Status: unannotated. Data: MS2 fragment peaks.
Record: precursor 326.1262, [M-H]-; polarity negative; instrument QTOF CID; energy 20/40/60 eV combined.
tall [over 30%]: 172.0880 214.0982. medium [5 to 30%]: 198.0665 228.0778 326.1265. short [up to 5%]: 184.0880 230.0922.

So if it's [M-H]-, the molecule itself is 326.1262 + 1.0073 = 327.1335 Da.
The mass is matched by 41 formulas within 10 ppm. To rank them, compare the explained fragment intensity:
C16H17N5O3 +1.0 ppm, 100%
C10H18N9O2P +4.2 ppm, 100%
C14H14FN9 -6.6 ppm, 100%
C16H17F4N3 -7.3 ppm, 100%
Tie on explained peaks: C16H17N5O3 vs C14H14FN9. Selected C16H17N5O3 at +1.0 ppm, RDBE 11.
Peak-by-peak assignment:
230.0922 C12H12N3O2-, loss of C4H4N2O
228.0778 C12H10N3O2-, loss of C4H6N2O
214.0982 C12H12N3O-, loss of C4H4N2O2
198.0665 C11H8N3O-, loss of C5H8N2O2
172.0880 C10H10N3-, loss of C6H6N2O3
Here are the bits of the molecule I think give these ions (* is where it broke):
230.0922 *OCC(=O)Nc1cc(-c2ccccc2C)n[nH]1
228.0778 *OCC(=O)Nc1cc(-c2ccccc2C)n[nH]1
214.0982 *CC(=O)Nc1cc(-c2ccccc2C)n[nH]1
198.0665 *C(=O)Nc1cc(-c2ccccc2C)n[nH]1
The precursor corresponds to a C16H17N5O3 species with structure Cc1noc(COCC(=O)Nc2cc(-c3ccccc3C)n[nH]2)n1.
